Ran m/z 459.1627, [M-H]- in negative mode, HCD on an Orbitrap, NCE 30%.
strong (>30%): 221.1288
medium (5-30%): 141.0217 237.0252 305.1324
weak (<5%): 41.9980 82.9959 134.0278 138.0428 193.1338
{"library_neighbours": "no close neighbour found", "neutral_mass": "460.1700", "formula": "C23H29ClN4O2S", "diagnostic_ions": "41.9980 = cyanate", "groups": "amide, pyridine, thiophene, aryl chloride", "smiles": "Cc1ncc(Cl)cc1NCc1ccc(C(=O)NC(CC2CCCC2)C(=O)NC2CC2)s1"}
